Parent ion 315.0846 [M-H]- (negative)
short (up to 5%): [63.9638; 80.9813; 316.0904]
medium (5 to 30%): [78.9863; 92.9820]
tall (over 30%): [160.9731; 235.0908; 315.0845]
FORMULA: C13H20N2O3S2
RDBE: 5
SMILES: CS(=O)(=O)c1ccc(CNC(=O)C2CCCCCN2)s1
INSTRUMENT: Bruker timsTOF Pro 2
COLLISION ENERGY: stepped 20/40/60 eV
CCS: 177.5
